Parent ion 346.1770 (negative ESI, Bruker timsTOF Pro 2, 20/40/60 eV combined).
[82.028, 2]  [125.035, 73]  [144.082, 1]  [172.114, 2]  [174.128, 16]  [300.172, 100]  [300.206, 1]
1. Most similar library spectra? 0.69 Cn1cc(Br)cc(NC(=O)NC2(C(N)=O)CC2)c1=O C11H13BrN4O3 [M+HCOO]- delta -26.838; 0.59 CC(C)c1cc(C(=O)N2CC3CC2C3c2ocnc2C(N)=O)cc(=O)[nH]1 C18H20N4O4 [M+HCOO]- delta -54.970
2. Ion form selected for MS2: [M+HCOO]-
3. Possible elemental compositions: C17H23N3O2 (-0.8 ppm), C14H27ClF3N (+1.3 ppm), C14H24FN3O3 (-4.6 ppm); 16 CHNOPSFCl formulas within 10 ppm
4. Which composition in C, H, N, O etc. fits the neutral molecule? C17H23N3O2
5. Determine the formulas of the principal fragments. 300.172 C17H22N3O2-; 174.128 C12H16N-; 125.035 C5H5N2O2-
6. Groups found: amide; urea; benzene ring
7. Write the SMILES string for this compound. CCC1(CC)CN(C(=O)C2(NC(N)=O)CC2)c2ccccc21
